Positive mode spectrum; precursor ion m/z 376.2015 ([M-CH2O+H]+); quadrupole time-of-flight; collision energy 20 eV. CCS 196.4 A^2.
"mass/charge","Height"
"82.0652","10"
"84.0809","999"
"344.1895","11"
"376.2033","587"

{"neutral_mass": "405.2052", "candidate_formulas": "C24H27N3O3 (-1.1 ppm), C21H34ClF2NS (-5.1 ppm), C15H34Cl2FN5O2 (-6.3 ppm), C12H33FN7O3PS (-9.7 ppm); 82 CHNOPSFCl formulas within 10 ppm", "formula": "C24H27N3O3", "fragments": "84.0809 C5H10N+", "diagnostic_ions": "84.0809 = tetrahydropyridinium (piperidine type)", "groups": "amide; imide; tertiary amine; benzene ring; piperidine", "smiles": "Cc1cccc(C)c1N1C(=O)CC(N2CCC(C(=O)Nc3ccccc3)CC2)C1=O"}
